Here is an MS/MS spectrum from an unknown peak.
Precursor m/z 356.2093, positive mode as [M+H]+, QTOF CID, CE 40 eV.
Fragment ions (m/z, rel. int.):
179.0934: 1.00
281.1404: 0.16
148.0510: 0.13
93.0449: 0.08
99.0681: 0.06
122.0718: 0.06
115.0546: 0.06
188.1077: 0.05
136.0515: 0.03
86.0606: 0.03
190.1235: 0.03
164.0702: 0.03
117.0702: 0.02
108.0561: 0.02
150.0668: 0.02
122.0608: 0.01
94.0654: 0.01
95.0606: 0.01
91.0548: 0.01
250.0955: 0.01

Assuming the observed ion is [M+H]+, M is 356.2093 - 1.0073 = 355.2020 Da.
Taking C19H25N5O2 from the 31 candidates at 10 ppm (+3.4 ppm error, RDBE 10).
Main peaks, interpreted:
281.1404 C16H17N4O+, loss of C3H9NO
179.0934 C8H11N4O+, loss of C11H15NO
148.0510 C7H6N3O+, loss of C12H20N2O
122.0718 C6H8N3+, loss of C13H18N2O2
93.0449 C5H5N2+, loss of C14H21N3O2
Parts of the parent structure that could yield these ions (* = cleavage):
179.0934 *CN(C)c1ccc(C(=O)NC)nn1
148.0510 *CN(C)c1ccc(C(*)=O)nn1
122.0718 *CN(C)c1ccc(*)nn1
Best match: N-methyl-6-[methyl({[(2S,3S)-4-methyl-3-phenylmorpholin-2-yl]methyl})amino]pyridazine-3-carboxamide (C19H25N5O2), SMILES CNC(=O)c1ccc(N(C)CC2OCCN(C)C2c2ccccc2)nn1
